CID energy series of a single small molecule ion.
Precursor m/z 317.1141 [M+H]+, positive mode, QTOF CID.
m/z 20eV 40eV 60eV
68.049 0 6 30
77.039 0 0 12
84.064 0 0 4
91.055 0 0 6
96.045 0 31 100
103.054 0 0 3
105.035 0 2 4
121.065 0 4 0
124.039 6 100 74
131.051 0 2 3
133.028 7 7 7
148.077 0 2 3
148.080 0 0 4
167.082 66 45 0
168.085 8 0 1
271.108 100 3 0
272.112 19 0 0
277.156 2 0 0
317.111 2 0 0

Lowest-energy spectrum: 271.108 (C15H15N2O3+) on top. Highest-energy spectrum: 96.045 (C5H6NO+) on top.
Question: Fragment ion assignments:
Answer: 271.108 C15H15N2O3+, 167.082 C8H11N2O2+, 124.039 C6H6NO2+, 96.045 C5H6NO+, 77.039 C6H5+, 68.049 C4H6N+
Question: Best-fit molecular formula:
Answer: C16H16N2O5
Question: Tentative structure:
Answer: n1oc(C(=O)N2CCOc3ccccc3C2C(=O)O)c(C)c1C
